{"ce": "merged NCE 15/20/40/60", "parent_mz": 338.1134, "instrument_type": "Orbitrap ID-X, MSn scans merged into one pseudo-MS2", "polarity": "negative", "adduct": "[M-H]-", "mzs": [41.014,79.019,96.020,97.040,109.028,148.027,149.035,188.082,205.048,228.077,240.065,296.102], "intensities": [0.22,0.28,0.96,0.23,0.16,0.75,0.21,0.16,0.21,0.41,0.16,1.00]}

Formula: C18H17N3O4
Smiles: Cc1cc(NC(=O)C(Cc2ccccc2)NC(=O)c2ccco2)no1
